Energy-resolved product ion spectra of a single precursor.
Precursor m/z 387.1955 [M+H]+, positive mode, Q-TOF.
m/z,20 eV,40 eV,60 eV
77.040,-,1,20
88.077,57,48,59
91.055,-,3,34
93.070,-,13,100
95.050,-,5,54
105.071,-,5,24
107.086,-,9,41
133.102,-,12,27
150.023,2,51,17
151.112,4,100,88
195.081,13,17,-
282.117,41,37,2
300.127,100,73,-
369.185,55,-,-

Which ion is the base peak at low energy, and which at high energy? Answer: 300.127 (C14H22NO4S+) and 93.070 (C7H9+), respectively.
Question: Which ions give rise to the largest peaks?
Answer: 369.185 C18H29N2O4S+, 300.127 C14H22NO4S+, 282.117 C14H20NO3S+, 151.112 C10H15O+, 150.023 C4H8NO3S+, 133.102 C10H13+, 107.086 C8H11+, 105.071 C8H9+
Question: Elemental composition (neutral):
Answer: C18H30N2O5S
Question: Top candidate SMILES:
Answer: C1C2CC3CC1(O)CC(CC(=O)NCCS(=O)(=O)N1CCOCC1)(C2)C3
